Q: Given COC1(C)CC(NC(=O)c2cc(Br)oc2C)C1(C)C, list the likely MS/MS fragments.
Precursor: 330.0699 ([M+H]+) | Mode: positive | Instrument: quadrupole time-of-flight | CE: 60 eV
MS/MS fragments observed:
67.0554:9; 77.0393:34; 79.0552:17; 91.0551:36; 93.0701:62; 95.0867:100; 112.0881:7; 116.9341:23; 125.0480:10; 158.9449:7; 186.9396:58
